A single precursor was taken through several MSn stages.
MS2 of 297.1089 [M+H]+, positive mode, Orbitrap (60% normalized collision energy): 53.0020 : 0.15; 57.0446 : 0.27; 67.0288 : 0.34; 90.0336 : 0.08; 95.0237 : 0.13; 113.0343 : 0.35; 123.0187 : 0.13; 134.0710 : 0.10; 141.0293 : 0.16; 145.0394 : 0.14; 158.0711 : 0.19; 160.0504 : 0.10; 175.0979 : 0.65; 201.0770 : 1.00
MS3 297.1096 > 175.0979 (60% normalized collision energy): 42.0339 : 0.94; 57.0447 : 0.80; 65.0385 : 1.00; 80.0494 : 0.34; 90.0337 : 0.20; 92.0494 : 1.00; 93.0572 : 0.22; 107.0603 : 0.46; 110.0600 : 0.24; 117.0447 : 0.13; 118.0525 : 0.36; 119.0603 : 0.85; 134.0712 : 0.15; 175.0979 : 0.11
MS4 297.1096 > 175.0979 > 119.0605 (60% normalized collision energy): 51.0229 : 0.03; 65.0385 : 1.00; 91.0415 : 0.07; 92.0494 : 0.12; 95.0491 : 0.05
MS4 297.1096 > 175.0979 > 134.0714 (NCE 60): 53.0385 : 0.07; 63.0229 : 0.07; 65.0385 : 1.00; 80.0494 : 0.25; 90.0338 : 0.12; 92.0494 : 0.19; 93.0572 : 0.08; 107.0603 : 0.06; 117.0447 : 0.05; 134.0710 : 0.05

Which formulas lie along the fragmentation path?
C14H13N6O2+ -(C5H2N2O2)-> C9H11N4+ -(C2H4N2)-> C7H7N2+
C14H13N6O2+ -(C5H2N2O2)-> C9H11N4+ -(C2H3N)-> C7H8N3+
Q: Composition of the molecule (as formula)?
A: C14H12N6O2
Q: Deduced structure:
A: Cc1nc(-c2cccc(NC(=O)c3ccc(=O)[nH]n3)c2)n[nH]1
Q: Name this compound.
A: N-[3-(5-methyl-1H-1,2,4-triazol-3-yl)phenyl]-6-oxo-1,6-dihydropyridazine-3-carboxamide
